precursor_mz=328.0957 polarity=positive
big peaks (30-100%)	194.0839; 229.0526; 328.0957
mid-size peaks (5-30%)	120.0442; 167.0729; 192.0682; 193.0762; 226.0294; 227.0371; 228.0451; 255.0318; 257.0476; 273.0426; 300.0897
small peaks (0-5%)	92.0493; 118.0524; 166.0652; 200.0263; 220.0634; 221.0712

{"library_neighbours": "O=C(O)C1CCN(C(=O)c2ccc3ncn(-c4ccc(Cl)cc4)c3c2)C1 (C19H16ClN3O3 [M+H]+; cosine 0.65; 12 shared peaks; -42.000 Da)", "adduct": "[M+H]+", "candidate_formulas": "C16H14ClN5O (-0.8 ppm), C13H17N3O5S (-1.4 ppm), C10H15F2N3O7 (+1.9 ppm), C11H14ClF4N5 (+3.2 ppm), C17H9N7O (+4.8 ppm); 33 CHNOPSFCl formulas within 5 ppm", "formula": "C16H14ClN5O", "smiles": "CCNC(=O)c1nnn(-c2cccc(Cl)c2)c1-c1cccnc1", "name": "1-(3-CHLOROPHENYL)-N-ETHYL-5-(PYRIDIN-3-YL)-1H-1,2,3-TRIAZOLE-4-CARBOXAMIDE", "instrument": "Orbitrap ID-X", "collision_energy": "NCE 20/30/60 merged"}
